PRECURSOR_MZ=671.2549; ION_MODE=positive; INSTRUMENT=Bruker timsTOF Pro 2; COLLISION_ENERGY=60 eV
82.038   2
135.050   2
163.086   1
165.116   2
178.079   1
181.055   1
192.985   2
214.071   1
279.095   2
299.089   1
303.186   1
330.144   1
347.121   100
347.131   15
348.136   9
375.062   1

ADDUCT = [2M+Na]+
FORMULA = C16H16N6O2
SMILES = Cc1nc(CNC(=O)c2cccc(-c3noc(C4CC4)n3)c2)n[nH]1
